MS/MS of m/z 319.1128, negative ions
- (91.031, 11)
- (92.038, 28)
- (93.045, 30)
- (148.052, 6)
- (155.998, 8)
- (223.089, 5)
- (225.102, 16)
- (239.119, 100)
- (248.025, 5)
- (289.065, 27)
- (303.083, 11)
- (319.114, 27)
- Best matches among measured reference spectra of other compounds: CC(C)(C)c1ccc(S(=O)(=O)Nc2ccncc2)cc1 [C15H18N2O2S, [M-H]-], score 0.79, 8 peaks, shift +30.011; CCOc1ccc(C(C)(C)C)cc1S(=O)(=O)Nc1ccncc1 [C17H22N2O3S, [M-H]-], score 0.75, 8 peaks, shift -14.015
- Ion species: [M-H]-
- Composition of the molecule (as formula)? C16H20N2O3S
- Precursor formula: C16H19N2O3S-
- Annotated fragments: 303.083 C15H15N2O3S-, 289.065 C14H13N2O3S-, 248.025 C11H8N2O3S-, 155.998 C5H4N2O2S-, 93.045 C5H5N2-, 92.038 C5H4N2-, 91.031 C5H3N2-
- SMILES: COc1ccc(S(=O)(=O)Nc2cccnc2)cc1C(C)(C)C
- Which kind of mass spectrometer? Bruker timsTOF Pro 2
- Which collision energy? 40 eV
- Collision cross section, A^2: 175.4
